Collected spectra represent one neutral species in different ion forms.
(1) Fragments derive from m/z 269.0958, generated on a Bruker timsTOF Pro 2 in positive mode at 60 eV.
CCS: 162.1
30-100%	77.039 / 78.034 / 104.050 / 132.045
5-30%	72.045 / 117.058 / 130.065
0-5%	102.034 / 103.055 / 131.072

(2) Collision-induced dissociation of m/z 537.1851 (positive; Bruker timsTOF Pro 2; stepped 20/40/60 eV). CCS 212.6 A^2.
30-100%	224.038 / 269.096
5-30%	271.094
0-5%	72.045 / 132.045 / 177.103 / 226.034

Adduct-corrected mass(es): 268.0885 from 269.0958 as [M+H]+; 268.0889 from 537.1851 as [2M+H]+.
formula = C12H16N2O3S
fragments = from the [2M+H]+ precursor, 269.096 C12H17N2O3S+, 224.038 C10H10NO3S+, 72.045 C3H6NO+
smiles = CN(C)C(=O)c1ccc(N2CCCS2(=O)=O)cc1
